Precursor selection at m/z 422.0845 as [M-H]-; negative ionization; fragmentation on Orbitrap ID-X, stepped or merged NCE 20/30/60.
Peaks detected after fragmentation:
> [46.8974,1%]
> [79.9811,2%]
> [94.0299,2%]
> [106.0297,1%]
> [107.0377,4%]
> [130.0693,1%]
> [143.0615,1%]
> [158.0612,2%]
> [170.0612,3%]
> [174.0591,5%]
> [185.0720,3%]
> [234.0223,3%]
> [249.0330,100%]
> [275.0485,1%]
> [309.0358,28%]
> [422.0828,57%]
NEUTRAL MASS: 423.0923
PRECURSOR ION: C18H20N3O5S2-
FRAGMENTS: 309.0358 C13H13N2O3S2-; 249.0330 C11H9N2O3S-; 174.0591 C7H12NO2S-
FORMULA: C18H21N3O5S2
RDBE: 10
CLASS: Organic oxygen compounds > Organooxygen compounds > Ethers
GROUPS: amide; sulfonamide; thioether; benzene ring; pyridine
SMILES: CC1(C)SCCN(S(=O)(=O)c2ccc(Oc3ccncc3)cc2)C1C(=O)NO
NAME: Prinomastat
